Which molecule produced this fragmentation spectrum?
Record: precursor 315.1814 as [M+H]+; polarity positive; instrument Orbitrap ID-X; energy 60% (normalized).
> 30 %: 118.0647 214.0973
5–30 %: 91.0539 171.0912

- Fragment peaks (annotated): 214.0973 C12H12N3O+; 171.0912 C11H11N2+
- What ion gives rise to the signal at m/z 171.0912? C11H11N2+
- So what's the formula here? C17H22N4O2
- How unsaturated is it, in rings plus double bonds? 9
- Identify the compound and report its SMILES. Cc1nn(-c2ccccc2)c(C)c1NC(=O)NCC1CCCO1
